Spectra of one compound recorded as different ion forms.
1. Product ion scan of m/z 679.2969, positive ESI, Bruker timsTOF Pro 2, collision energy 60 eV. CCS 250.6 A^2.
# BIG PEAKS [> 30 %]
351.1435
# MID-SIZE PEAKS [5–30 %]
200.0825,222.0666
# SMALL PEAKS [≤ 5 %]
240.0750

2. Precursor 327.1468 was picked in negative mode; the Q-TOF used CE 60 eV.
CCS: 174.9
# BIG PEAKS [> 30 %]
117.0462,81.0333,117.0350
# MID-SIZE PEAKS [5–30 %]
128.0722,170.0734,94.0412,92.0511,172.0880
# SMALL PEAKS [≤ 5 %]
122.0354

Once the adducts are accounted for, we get 328.1538 from 679.2969 as [2M+Na]+; 328.1541 from 327.1468 as [M-H]-.
formula: C17H20N4O3
fragments: from the [2M+Na]+ precursor, 351.1435 C17H20N4NaO3+; 222.0666 C13H8N3O+; 200.0825 C11H10N3O+
smiles: N1(C(=O)CCc2nncn2-c2ccccc2)CCC(C)(C(=O)O)C1
